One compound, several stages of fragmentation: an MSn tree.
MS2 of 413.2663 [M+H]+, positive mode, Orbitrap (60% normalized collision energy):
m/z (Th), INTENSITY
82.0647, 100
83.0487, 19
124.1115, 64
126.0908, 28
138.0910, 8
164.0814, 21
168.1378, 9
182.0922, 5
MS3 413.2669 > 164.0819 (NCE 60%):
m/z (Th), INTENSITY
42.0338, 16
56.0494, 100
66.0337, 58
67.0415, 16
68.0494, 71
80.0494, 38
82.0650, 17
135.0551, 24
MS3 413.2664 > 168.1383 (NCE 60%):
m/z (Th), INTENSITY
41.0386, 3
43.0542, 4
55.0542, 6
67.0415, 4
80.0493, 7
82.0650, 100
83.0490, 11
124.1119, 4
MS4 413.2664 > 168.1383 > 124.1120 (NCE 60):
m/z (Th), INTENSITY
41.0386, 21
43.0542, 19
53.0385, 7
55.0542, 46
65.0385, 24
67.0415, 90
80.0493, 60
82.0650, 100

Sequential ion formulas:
C22H33N6O2+ -(C14H23N3O)-> C8H10N3O+
C22H33N6O2+ -(C12H15N5O)-> C10H18NO+ -(C2H4O)-> C8H14N+
Q: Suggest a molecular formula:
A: C22H32N6O2
Q: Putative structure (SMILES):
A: CC(C)N1CCC(CC(=O)N2CCc3c(c(-c4nc(C5CC5)no4)nn3C)C2)CC1
